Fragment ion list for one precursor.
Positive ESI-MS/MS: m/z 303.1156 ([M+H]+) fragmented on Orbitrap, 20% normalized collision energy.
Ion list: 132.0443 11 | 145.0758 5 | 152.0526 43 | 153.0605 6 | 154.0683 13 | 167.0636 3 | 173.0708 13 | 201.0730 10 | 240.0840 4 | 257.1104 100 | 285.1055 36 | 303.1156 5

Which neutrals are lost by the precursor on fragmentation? H2O (water) to 285.1055. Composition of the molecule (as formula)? C16H18N2O2S. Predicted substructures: amide, alcohol, benzene ring, thiophene. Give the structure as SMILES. CCc1ccc(C(C)=NNC(=O)C(O)c2ccccc2)s1.
